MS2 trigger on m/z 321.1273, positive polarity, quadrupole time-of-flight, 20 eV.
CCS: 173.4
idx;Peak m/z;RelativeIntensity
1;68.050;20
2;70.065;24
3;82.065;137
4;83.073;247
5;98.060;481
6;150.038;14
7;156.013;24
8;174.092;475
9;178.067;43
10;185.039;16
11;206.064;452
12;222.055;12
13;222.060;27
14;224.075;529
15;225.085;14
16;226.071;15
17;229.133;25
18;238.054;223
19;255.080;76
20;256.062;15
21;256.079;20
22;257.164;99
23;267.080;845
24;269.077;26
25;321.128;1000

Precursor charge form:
[M+H-H2O]+
Formula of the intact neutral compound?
C16H22N2O4S
Suggested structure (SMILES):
O=C(Nc1cccc(S(=O)(=O)N2CCCC(O)C2)c1)C1CCC1
